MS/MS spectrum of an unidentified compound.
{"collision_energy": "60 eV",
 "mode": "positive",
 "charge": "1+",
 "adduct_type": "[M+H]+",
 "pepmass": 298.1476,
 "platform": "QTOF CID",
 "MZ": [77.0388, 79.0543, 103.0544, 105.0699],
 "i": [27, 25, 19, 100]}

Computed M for [M+H]+: 298.1476 - 1.0073 = 297.1403
formula_candidates=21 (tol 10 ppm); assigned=C15H23NO3S; error=+1.5 ppm; rdbe=5
Which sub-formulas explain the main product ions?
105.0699 C8H9+, loss of C7H15NO3S
103.0544 C8H7+, loss of C7H17NO3S
79.0543 C6H7+, loss of C9H17NO3S
77.0388 C6H5+, loss of C9H19NO3S; phenyl
Interpreted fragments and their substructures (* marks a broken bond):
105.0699 *Cc1ccc(C)cc1
103.0544 *Cc1ccc(C)cc1
79.0543 *c1ccc(*)cc1
77.0388 *c1ccc(*)cc1
Taken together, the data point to CCC(Cc1ccc(C)cc1)NC(=O)CCS(C)(=O)=O (C15H23NO3S).
